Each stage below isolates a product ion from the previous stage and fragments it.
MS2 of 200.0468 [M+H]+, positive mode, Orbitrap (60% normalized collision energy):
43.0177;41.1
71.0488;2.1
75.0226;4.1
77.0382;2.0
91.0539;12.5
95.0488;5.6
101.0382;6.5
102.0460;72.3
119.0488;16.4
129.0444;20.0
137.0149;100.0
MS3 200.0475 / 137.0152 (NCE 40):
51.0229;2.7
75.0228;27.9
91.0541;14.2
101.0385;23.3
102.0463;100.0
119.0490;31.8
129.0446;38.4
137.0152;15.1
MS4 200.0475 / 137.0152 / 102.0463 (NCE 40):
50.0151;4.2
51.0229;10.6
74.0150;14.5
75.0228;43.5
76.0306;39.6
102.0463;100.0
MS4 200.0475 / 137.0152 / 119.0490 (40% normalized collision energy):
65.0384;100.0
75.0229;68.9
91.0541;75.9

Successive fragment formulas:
C9H11ClNO2+, minus CH5NO2 gives C8H6Cl+, minus Cl gives C8H6+
- What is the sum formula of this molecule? C9H10ClNO2
- Which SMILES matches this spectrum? c1cc(Cl)ccc1C(C)(N)C(=O)O
